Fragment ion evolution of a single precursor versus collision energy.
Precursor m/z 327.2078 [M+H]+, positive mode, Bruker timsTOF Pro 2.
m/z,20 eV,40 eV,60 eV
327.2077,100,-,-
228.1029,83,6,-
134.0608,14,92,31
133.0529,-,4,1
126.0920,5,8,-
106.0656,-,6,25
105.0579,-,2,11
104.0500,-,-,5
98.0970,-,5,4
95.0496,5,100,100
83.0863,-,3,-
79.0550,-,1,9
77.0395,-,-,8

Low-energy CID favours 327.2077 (C20H27N2O2+), whereas high-energy CID favours 95.0496 (C6H7O+).
FRAGMENTS	228.1029 C14H14NO2+; 134.0608 C8H8NO+; 106.0656 C7H8N+; 105.0579 C7H7N+; 95.0496 C6H7O+
FORMULA	C20H26N2O2
SMILES	Cc1ccc(CNc2ccc(C(=O)N3CCCCC3C)cc2C)o1
NAME	2-methyl-N-[(5-methylfuran-2-yl)methyl]-4-(2-methylpiperidine-1-carbonyl)aniline
